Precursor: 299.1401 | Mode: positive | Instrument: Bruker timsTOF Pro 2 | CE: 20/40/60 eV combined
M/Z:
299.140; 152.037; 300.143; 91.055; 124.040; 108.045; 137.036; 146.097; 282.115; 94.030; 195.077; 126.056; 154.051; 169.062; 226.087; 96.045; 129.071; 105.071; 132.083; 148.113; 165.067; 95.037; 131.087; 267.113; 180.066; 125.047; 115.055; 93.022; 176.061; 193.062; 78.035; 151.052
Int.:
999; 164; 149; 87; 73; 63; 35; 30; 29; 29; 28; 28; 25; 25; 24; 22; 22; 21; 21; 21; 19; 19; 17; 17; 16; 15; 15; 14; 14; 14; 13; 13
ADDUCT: [M+H]+
FORMULA: C17H18N2O3
SMILES: COc1cc(=O)[nH]cc1C(=O)NC1(C)CC1c1ccccc1
NAME: 4-methoxy-N-[(1R,2S)-1-methyl-2-phenylcyclopropyl]-6-oxo-1,6-dihydropyridine-3-carboxamide
